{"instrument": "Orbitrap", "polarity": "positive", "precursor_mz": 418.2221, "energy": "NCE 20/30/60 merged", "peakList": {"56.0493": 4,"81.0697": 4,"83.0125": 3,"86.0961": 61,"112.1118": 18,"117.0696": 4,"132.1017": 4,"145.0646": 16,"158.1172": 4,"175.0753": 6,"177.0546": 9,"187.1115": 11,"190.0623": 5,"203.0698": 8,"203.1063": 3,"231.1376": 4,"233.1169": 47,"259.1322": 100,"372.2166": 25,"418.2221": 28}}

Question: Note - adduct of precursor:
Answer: [M+H]+
Question: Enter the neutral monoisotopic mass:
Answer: 417.2151
Question: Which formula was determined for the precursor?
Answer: C23H32NO6+
Question: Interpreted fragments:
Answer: 372.2166 C22H30NO4+, 259.1322 C16H19O3+, 233.1169 C14H17O3+, 112.1118 C7H14N+, 86.0961 C5H12N+
Question: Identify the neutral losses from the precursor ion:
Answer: CH2O2 (formic acid (or H2O + CO)) to 372.2166
Question: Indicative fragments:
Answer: 86.0961 = leucine/isoleucine immonium
Question: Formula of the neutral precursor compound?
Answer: C23H31NO6
Question: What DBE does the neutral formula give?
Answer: 9
Question: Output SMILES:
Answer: CCCCc1cc(=O)oc2c(C)c(OC(C)C(=O)NC(CC(C)C)C(=O)O)ccc12
Question: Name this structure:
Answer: EiM07-16987
